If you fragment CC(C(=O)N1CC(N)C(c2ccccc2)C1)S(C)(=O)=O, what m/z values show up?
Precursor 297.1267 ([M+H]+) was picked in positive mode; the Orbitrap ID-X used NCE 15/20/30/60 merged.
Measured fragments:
strong (>30%): 297.1267
medium (5-30%): 68.0491 117.0696 129.0695 144.0805 146.0961 218.1414
